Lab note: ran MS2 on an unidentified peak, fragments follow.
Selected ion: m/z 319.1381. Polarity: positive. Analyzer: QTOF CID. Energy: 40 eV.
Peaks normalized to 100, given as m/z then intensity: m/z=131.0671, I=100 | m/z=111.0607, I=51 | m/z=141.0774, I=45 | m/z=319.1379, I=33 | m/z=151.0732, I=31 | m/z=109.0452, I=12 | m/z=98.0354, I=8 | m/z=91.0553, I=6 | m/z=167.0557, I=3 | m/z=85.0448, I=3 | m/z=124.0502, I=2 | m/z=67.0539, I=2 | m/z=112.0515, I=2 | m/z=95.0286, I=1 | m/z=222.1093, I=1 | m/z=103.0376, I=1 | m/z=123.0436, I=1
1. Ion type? [M+H]+
2. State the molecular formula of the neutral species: C13H17F3N4O2
3. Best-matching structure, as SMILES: O=C(C1CCC(C(F)(F)F)CC1)N1CCn2c(n[nH]c2=O)C1
